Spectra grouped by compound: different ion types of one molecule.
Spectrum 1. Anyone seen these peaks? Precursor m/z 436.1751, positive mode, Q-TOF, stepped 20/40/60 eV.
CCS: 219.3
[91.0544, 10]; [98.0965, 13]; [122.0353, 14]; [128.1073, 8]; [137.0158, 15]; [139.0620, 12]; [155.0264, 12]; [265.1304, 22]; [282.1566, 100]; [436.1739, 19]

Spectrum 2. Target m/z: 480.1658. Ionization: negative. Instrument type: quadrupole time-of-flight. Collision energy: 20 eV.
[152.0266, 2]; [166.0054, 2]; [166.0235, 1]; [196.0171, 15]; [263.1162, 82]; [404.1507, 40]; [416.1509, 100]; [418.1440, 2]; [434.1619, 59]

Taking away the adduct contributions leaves 435.1678 from 436.1751 as [M+H]+, 435.1676 from 480.1658 as [M+HCOO]-.
1. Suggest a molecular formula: C20H26ClN5O4
2. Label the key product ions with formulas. from the [M+HCOO]- precursor, 434.1619 C20H25ClN5O4-; 416.1509 C20H23ClN5O3-; 404.1507 C19H23ClN5O3-; 196.0171 C9H7ClNO2-
3. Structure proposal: O=C(Cn1cc(NC(=O)NC(CO)c2ccc(Cl)cc2)cn1)N1CC(C)OC(C)C1
4. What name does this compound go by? 1-[1-(4-chlorophenyl)-2-hydroxyethyl]-3-{1-[2-(2,6-dimethylmorpholin-4-yl)-2-oxoethyl]-1H-pyrazol-4-yl}urea
